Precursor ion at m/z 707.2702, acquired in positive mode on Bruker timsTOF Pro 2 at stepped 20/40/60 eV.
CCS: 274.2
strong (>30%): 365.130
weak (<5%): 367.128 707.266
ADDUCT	[2M+Na]+
NEUTRAL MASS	342.1402
FORMULA	C19H22N2O2S
